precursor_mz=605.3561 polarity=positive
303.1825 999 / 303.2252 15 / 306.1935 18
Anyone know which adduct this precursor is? [2M+H]+. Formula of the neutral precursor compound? C16H22N4O2. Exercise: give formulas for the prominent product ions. 303.1825 C16H23N4O2+. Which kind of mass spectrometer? Bruker timsTOF Pro 2. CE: 20 eV. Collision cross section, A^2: 243.4.
